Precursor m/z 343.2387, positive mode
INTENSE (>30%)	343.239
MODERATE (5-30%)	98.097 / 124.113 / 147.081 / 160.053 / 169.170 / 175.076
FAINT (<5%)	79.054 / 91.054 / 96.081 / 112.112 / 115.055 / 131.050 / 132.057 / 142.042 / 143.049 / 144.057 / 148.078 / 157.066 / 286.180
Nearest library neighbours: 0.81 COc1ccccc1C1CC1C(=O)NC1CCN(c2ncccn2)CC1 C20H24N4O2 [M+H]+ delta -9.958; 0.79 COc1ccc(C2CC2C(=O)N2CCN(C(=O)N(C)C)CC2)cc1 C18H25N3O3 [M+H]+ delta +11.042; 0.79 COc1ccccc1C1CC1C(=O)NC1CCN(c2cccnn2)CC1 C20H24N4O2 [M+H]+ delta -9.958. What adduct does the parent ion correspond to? [M+H]+. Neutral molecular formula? C21H30N2O2. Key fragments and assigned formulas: 175.076 C11H11O2+, 160.053 C10H8O2+, 124.113 C8H14N+. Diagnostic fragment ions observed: 91.054 = benzyl/tropylium. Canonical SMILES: CCN1CCCC1C1CCCN1C(=O)C1CC1c1ccc(OC)cc1. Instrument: Bruker timsTOF Pro 2. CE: 20/40/60 eV combined. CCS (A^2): 190.8.
